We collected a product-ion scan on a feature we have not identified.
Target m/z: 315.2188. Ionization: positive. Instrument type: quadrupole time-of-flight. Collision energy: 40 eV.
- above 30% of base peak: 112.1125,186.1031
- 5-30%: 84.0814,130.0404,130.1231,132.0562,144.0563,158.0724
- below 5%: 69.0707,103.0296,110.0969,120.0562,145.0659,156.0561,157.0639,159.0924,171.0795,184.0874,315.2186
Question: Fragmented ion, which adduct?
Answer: [M+H]+
Question: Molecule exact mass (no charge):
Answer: 314.2107
Question: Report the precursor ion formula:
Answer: C18H27N4O+
Question: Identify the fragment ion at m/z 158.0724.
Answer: C9H8N3+
Question: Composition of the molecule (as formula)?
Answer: C18H26N4O
Question: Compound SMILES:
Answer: N#Cc1ccc(N2CCC(OCCN3CCCCC3)CC2)cn1
